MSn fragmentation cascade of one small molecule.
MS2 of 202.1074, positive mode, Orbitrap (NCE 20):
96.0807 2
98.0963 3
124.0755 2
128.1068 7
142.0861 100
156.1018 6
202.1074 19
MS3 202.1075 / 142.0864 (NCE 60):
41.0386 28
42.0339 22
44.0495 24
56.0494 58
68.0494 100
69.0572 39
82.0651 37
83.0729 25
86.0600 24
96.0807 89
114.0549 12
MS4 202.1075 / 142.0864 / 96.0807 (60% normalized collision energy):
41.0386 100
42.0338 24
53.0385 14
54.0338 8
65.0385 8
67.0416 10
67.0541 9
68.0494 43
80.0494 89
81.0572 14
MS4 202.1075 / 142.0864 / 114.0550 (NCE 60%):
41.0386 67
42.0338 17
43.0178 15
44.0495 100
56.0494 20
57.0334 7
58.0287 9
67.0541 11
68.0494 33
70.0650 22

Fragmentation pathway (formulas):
C9H16NO4+, minus C2H4O2 gives C7H12NO2+, minus CH2O2 gives C6H10N+
C9H16NO4+, minus C2H4O2 gives C7H12NO2+, minus C2H4 gives C5H8NO2+
{"adduct": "[M+H]+", "formula": "C9H15NO4", "smiles": "COC1CCCCN(CC(=O)O)C1=O"}
